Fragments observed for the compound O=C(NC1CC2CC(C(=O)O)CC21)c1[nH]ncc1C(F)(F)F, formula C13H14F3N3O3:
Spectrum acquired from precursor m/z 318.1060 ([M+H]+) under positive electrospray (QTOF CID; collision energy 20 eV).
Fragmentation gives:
93.070	25 (C7H9+)
121.065	6 (C8H9O+)
160.032	27 (C5H4F2N3O+)
180.039	35 (C5H5F3N3O+)
206.054	28 (C7H7F3N3O+)
272.101	100 (C12H13F3N3O+)
300.096	22 (C13H13F3N3O2+)
318.107	6 (C13H15F3N3O3+)
Collision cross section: 167.1
